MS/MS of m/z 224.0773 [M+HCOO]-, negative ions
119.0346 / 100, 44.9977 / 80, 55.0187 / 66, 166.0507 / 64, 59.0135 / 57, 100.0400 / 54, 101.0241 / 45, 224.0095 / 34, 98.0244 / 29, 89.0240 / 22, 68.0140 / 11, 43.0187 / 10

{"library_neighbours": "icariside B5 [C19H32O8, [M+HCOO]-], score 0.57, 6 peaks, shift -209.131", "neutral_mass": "179.0794", "formula": "C6H13NO5", "fragments": "119.0346 C4H7O4-; 101.0241 C4H5O3-; 100.0400 C4H6NO2-; 59.0135 C2H3O2-; 55.0187 C3H3O-", "rdbe": "1", "class": "Organic oxygen compounds > Organooxygen compounds > Carbohydrates and carbohydrate conjugates", "np_class": "Carbohydrates; Aminosugars and aminoglycosides; Aminosugars", "groups": "aldehyde, alcohol, primary amine", "smiles": "NC(C=O)C(O)C(O)C(O)CO", "reported_from": "Escherichia coli", "instrument": "Orbitrap ID-X, MSn scans merged into one pseudo-MS2", "collision_energy": "NCE 15/20/40/60 merged"}
